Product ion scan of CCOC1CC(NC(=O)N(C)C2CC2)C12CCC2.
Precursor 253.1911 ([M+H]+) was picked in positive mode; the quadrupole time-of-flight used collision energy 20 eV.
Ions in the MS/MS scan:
253.191: 0.27, 207.149: 0.06, 136.076: 0.04, 127.088: 0.03, 98.060: 0.50, 93.070: 0.05, 72.081: 1.00, 70.065: 0.02
Collision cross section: 157.8
